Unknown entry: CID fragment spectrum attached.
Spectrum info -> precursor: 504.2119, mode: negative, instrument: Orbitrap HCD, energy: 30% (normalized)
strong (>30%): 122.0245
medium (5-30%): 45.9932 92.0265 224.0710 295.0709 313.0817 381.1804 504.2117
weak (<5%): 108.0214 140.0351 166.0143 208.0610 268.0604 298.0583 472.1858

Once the [M-H]- adduct is accounted for, M = 504.2119 + 1.0073 = 505.2192 Da.
formula_candidates=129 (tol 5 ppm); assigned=C28H31N3O6; error=-4.2 ppm; rdbe=15
Explaining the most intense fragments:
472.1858 C27H26N3O5-, loss of methanol (CH4O)
381.1804 C22H25N2O4-, loss of C6H5NO2
313.0817 C16H13N2O5-, loss of C12H17NO
295.0709 C16H11N2O4-, loss of C12H19NO2
268.0604 C15H10NO4-, loss of C13H20N2O2
224.0710 C14H10NO2-, loss of C14H20N2O4
208.0610 C10H10NO4-, loss of C18H20N2O2
122.0245 C6H4NO2-, loss of C22H26N2O4
45.9932 NO2-, loss of C28H30N2O4
Substructure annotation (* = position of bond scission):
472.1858 *C(=O)C1=C(C)NC(C)=C(C(=O)OC2CCCN(Cc3ccccc3)C2)C1c1cccc([N+](=O)[O-])c1
381.1804 *C1C(C(=O)OC)=C(C)NC(C)=C1C(=O)OC1CCCN(Cc2ccccc2)C1
313.0817 *C(=O)C1=C(C)NC(C)=C(C(=O)OC)C1c1cccc([N+](=O)[O-])c1
208.0610 *OC(=O)C1=C(C)NC(C)=C(C(=O)OC)C1*
Ontology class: Benzylpiperidines
Identity: Benidipine, C28H31N3O6, structure COC(=O)C1=C(C)NC(C)=C(C(=O)OC2CCCN(Cc3ccccc3)C2)C1c1cccc([N+](=O)[O-])c1.
Stereochemistry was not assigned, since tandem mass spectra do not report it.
